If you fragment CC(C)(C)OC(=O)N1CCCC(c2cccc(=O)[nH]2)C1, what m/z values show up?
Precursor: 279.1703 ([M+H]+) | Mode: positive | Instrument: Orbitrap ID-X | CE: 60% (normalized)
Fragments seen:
70.065: 4; 80.049: 3; 109.052: 3; 126.055: 6; 132.081: 2; 133.052: 4; 134.060: 9; 147.068: 3; 148.076: 14; 150.091: 100; 160.076: 6; 162.091: 11; 177.102: 2; 179.118: 15; 188.071: 3; 205.097: 7
